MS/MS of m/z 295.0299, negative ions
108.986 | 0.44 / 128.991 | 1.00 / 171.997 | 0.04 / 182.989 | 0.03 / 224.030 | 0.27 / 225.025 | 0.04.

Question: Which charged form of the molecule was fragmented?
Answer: [M-H]-
Question: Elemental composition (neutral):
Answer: C13H10ClFN2O3
Question: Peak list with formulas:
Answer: 224.030 C11H8ClFNO-, 171.997 C7H4ClFNO-, 128.991 C6H3ClF-
Question: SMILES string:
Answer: NC(=O)c1ccc(CNC(=O)c2ccc(Cl)c(F)c2)o1
Question: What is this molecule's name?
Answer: 5-{[(4-chloro-3-fluorophenyl)formamido]methyl}furan-2-carboxamide
Question: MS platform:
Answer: Bruker timsTOF Pro 2
Question: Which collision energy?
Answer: 40 eV
Question: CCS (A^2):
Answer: 167.2
